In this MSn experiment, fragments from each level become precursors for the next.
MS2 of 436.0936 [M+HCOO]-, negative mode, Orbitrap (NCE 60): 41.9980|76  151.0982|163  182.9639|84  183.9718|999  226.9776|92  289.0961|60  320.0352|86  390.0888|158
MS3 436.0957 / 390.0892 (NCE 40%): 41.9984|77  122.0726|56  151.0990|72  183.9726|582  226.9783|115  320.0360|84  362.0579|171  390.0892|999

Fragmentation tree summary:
C19H20Cl2N5O3-, minus CH2O2 gives C18H18Cl2N5O-
Formula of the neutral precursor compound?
C18H19Cl2N5O
What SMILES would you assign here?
CCn1cnnc1C1CCN(C(=O)c2cc3c(Cl)c(Cl)ccc3[nH]2)CC1
